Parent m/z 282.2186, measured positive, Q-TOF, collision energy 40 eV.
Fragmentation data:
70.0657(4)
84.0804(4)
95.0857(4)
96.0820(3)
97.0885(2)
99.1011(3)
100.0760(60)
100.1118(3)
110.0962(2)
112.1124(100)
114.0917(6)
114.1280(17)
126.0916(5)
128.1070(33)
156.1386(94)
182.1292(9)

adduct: [M+H]+
formula: C15H27N3O2
name: 4-[(5-tert-butyl-1,2,4-oxadiazol-3-yl)methyl]-2-(propan-2-yl)-1,4-oxazepane
smiles: CC(C)C1CN(Cc2noc(C(C)(C)C)n2)CCCO1
